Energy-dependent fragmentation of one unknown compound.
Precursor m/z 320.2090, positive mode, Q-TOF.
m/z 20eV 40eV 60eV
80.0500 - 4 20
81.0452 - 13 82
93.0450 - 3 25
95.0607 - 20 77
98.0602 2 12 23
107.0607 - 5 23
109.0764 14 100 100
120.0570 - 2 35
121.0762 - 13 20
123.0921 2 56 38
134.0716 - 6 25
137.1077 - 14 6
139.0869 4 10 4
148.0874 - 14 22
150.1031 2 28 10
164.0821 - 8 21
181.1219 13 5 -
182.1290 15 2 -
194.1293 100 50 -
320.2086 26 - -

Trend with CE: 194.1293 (C10H16N3O+) dominant early, 109.0764 (C6H9N2+) dominant late.
1. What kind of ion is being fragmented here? [M+H]+
2. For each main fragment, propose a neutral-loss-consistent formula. 194.1293 C10H16N3O+; 182.1290 C9H16N3O+; 164.0821 C8H10N3O+; 150.1031 C8H12N3+; 148.0874 C8H10N3+; 139.0869 C7H11N2O+; 137.1077 C8H13N2+; 134.0716 C7H8N3+
3. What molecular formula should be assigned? C16H25N5O2
4. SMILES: CCn1cc(C2CN(Cc3nc(CC(C)C)no3)CCO2)cn1
